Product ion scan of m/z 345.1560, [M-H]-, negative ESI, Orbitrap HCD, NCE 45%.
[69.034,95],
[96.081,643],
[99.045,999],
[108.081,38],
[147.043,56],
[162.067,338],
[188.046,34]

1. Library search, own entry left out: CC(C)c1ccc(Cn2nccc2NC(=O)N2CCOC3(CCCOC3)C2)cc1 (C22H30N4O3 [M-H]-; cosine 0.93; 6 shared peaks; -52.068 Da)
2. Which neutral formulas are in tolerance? C17H22N4O4 (-2.4 ppm), C8H21F3N10S (+2.7 ppm), C11H27ClN4O6 (+3.9 ppm); 27 CHNOPSFCl formulas within 5 ppm
3. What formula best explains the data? C17H22N4O4
4. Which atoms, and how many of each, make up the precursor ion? C17H21N4O4-
5. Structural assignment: c1c(-c2ccco2)nn(C)c1NC(=O)N1CCOC2(CCCOC2)C1
6. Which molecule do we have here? N-[3-(furan-2-yl)-1-methyl-1H-pyrazol-5-yl]-1,8-dioxa-4-azaspiro[5.5]undecane-4-carboxamide
